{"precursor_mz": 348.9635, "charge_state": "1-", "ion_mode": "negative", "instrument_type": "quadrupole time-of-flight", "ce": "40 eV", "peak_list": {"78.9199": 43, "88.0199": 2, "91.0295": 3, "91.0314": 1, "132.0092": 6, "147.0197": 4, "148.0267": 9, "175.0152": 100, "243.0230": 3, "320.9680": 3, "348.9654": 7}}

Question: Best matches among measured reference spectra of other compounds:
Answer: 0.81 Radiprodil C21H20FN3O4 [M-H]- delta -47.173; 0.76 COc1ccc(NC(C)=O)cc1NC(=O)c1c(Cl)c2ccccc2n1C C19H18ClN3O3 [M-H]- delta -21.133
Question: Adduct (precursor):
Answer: [M-H]-
Question: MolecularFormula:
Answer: C14H8BrFN2O3
Question: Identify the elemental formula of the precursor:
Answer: C14H7BrFN2O3-
Question: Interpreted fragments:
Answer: 320.9680 C13H7BrFN2O2-, 175.0152 C8H3N2O3-, 147.0197 C7H3N2O2-, 132.0092 C7H2NO2-, 78.9199 Br-
Question: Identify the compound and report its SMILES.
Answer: O=C(Nc1ccc2oc(=O)[nH]c2c1)c1cc(F)cc(Br)c1
Question: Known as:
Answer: 3-bromo-5-fluoro-N-(2-oxo-2,3-dihydro-1,3-benzoxazol-5-yl)benzamide
